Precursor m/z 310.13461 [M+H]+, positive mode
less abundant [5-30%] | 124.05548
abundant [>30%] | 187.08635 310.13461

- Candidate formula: C18H16FN3O
- Main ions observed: 187.08635 C11H11N2O+, 124.05548 C7H7FN+
- In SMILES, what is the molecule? Cn1c(C2CC(=O)N(c3ccc(F)cc3)C2)nc2ccccc21
- Instrument: Orbitrap ID-X
- Energy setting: NCE 20%
